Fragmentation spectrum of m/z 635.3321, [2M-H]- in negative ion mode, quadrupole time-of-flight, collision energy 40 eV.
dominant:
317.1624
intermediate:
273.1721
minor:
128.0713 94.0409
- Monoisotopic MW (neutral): 318.1692
- Formula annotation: C16H22N4O3
- What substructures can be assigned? carboxylic acid, amide, piperidine, pyrrolidine
- Predicted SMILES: CC1(C(=O)O)CCN(C(=O)C2CCN(c3cnccn3)CC2)C1
